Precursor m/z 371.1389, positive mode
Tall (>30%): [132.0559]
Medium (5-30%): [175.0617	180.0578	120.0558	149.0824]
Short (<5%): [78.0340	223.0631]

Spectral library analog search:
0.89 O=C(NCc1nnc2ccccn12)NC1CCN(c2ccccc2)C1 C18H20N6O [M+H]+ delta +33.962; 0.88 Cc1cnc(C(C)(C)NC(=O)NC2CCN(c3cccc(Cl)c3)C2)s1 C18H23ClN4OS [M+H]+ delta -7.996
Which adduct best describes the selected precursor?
[M+H]+
What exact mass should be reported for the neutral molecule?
370.1309
Formula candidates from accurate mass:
C15H19F5N2O3 (+0.1 ppm), C18H19ClN6O (+2.0 ppm), C17H20F2N2O5 (-6.5 ppm), C16H26F3O2PS (-7.3 ppm), C14H21F3N2O6 (-9.6 ppm); 107 CHNOPSFCl formulas within 10 ppm
Formula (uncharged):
C18H19ClN6O
Anyone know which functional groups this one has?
aniline nitrogen, urea, benzene ring, pyridine, pyrrolidine, aryl chloride
What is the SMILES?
O=C(NCc1nnc2ccccn12)NC1CCN(c2cccc(Cl)c2)C1
Title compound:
3-[1-(3-chlorophenyl)pyrrolidin-3-yl]-1-({[1,2,4]triazolo[4,3-a]pyridin-3-yl}methyl)urea
Instrument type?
Bruker timsTOF Pro 2
Which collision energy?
40 eV
Collision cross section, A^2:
184.5
